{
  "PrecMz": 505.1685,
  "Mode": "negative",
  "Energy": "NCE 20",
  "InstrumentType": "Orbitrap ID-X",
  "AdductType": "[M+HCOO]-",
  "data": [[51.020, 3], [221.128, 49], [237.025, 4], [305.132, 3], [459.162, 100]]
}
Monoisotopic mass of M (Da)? 460.1700. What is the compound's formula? C23H29ClN4O2S. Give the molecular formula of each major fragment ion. 459.162 C23H28ClN4O2S-. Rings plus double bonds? 11. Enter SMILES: Cc1ncc(Cl)cc1NCc1ccc(C(=O)NC(CC2CCCC2)C(=O)NC2CC2)s1.
